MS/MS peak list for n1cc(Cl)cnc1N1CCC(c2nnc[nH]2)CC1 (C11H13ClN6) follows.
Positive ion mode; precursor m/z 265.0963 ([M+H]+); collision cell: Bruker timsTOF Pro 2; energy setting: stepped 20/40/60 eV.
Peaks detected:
mz <- c(265.097, 142.017, 194.048, 263.081, 136.087, 112.990, 108.056, 115.006, 168.033, 124.087, 107.049, 120.056, 82.041, 85.980, 96.056, 140.001)
intensity <- c(100, 32, 17, 12, 11, 9, 8, 8, 7, 5, 4, 3, 3, 3, 3, 2)
